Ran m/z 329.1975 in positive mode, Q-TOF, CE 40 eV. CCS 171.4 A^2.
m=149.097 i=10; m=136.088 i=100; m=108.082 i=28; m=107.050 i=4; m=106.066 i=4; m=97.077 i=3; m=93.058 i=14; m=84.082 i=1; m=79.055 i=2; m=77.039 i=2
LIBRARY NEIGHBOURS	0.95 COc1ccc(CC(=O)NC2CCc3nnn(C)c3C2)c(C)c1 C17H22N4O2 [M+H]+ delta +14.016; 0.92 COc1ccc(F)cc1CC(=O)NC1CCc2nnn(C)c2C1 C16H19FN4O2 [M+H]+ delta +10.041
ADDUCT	[M+H]+
FORMULA	C18H24N4O2
FRAGMENTS	136.088 C7H10N3+, 108.082 C7H10N+, 93.058 C6H7N+
SMILES	CCCOc1cccc(CC(=O)NC2CCc3nnn(C)c3C2)c1
